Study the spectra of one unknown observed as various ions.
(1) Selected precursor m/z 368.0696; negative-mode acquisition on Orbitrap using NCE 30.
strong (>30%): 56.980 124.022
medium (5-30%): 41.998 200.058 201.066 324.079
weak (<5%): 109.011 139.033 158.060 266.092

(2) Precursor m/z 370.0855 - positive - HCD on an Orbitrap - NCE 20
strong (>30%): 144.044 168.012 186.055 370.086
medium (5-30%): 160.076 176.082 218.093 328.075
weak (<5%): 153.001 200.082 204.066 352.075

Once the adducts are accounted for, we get 369.0769 from 368.0696 as [M-H]-, 369.0782 from 370.0855 as [M+H]+.
{"formula": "C18H15N3O4S", "fragments": "from the [M+H]+ precursor, 328.075 C16H14N3O3S+, 186.055 C11H8NO2+, 168.012 C7H6NO2S+, 160.076 C10H10NO+, 144.044 C9H6NO+", "smiles": "CC(=NNC(=O)c1c(-c2ccccc2)noc1C)c1ccc(C(=O)O)s1"}
